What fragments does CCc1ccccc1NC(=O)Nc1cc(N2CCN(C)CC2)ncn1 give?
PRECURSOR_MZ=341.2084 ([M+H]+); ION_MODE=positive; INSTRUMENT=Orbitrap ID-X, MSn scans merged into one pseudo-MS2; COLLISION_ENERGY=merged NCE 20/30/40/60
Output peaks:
44.049:0.090 [C2H6N+];
58.065:0.040 [C3H8N+];
67.029:0.102;
69.045:0.044 [C3H5N2+];
79.029:0.027 [C4H3N2+];
84.081:0.032 [C5H10N+];
93.008:0.028;
93.045:0.122;
110.071:0.359;
122.035:0.058 [C5H4N3O+];
122.096:0.031 [C8H12N+];
136.051:0.048;
136.087:0.026 [C7H10N3+];
137.082:0.655 [C6H9N4+];
150.103:0.034 [C8H12N3+];
163.061:0.266 [C7H7N4O+];
163.098:0.046 [C8H11N4+];
194.140:0.358 [C9H16N5+];
220.119:0.715 [C10H14N5O+];
341.208:1.000 [C18H25N6O+]
